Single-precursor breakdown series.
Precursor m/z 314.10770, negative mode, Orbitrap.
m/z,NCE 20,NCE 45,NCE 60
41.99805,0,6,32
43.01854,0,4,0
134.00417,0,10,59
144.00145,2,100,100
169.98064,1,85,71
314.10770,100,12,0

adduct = [M-H]-
fragments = 134.00417 C7HFNO-; 41.99805 CNO-
formula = C14H19ClFN3O2
smiles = CC(O)CN1CCN(C(=O)Nc2cc(F)cc(Cl)c2)CC1
